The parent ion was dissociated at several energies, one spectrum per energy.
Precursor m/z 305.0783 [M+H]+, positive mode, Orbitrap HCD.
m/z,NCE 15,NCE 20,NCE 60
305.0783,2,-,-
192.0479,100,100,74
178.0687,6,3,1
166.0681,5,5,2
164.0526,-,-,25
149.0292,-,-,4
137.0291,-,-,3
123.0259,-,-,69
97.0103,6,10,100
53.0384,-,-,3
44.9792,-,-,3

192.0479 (C10H10NOS+) rules the low-energy spectrum, and 97.0103 (C5H5S+) rules the high-energy one.
FRAGMENTS: 192.0479 C10H10NOS+, 164.0526 C9H10NS+, 97.0103 C5H5S+
FORMULA: C15H16N2OS2
NAME: 2-ETHYL-4-METHYL-N-[(THIOPHEN-2-YL)METHYL]-4H-THIENO[3,2-B]PYRROLE-5-CARBOXAMIDE
SMILES: CCc1cc2c(cc(C(=O)NCc3cccs3)n2C)s1
